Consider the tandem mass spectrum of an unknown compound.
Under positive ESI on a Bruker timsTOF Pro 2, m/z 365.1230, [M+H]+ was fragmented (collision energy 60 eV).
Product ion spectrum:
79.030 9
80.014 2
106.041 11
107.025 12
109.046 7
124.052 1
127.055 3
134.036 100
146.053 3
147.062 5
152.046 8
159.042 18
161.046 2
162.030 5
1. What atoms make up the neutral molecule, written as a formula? C17H15F3N4O2
2. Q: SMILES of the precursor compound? C(C)(Cc1ccccc1C(F)(F)F)NC(=O)c1ccc2[nH]c(=O)[nH]c2n1
